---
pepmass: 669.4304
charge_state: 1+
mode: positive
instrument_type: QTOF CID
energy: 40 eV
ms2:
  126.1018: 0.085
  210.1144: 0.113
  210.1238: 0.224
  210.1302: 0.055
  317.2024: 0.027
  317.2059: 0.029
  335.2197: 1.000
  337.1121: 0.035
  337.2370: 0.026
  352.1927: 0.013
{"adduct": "[2M+H]+", "formula": "C16H26N6O2", "rdbe": "7", "smiles": "c1(CC2(O)CCCN(Cc3nnc(C(C)C)n3C)C2)nc(C)no1"}
